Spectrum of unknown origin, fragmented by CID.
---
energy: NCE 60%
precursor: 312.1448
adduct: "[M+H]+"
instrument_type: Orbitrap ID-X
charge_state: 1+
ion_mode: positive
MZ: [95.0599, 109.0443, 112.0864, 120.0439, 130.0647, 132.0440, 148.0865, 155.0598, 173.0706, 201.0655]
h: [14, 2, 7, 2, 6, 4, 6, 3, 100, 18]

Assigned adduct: [M+H]+. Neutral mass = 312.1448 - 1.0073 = 311.1375 Da.
There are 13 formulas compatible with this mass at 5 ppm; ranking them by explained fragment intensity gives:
C16H17N5O2 -2.3 ppm, 99%
C8H19ClFN9O -3.2 ppm, 89%
C11H18ClN9 +0.5 ppm, 82%
Formula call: C16H17N5O2 | -2.3 ppm | RDBE 11
So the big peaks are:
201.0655 C11H9N2O2+, loss of C5H9N3
173.0706 C10H9N2O+, loss of C6H9N3O
155.0598 C10H7N2+, loss of C6H11N3O2
148.0865 C8H10N3+, loss of C8H8N2O2
112.0864 C5H10N3+, loss of C11H8N2O2
95.0599 C5H7N2+, loss of C11H11N3O2
Formula C16H17N5O2 - structure Cc1n[nH]c(C)c1NC(=O)CCc1nc(=O)c2ccccc2[nH]1.
